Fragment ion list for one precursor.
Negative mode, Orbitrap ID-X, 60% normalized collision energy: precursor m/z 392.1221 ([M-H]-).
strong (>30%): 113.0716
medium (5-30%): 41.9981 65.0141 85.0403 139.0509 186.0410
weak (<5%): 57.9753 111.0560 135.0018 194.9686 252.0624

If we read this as [M-H]-, the neutral should be 392.1221 + 1.0073 = 393.1294 Da.
Q: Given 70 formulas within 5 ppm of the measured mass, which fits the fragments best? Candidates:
C17H23N5O2S2 +0.2 ppm, 100%
C12H26F2N3O5PS -1.3 ppm, 100%
C14H24FN5O3S2 -2.8 ppm, 100%
Tie-break: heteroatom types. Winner C17H23N5O2S2 (+0.2 ppm, RDBE 9); runner-up C14H24FN5O3S2 needs more element kinds.
Can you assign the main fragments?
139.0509 C6H7N2O2-, loss of C11H15N3S2
113.0716 C5H9N2O-, loss of C12H13N3OS2
85.0403 C3H5N2O-, loss of C14H17N3OS2
65.0141 C3HN2-, loss of C14H21N3O2S2
41.9981 CNO-, loss of C16H22N4OS2; cyanate
Q: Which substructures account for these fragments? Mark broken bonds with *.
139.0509 *C(=O)N1CCCC1C(N)=O
113.0716 *N1CCCC1C(N)=O
State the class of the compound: Carboxylic acids and derivatives / Amino acids, peptides, and analogues
Compound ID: A66; molecular formula C17H23N5O2S2; SMILES Cc1nc(NC(=O)N2CCCC2C(N)=O)sc1-c1csc(C(C)(C)C)n1
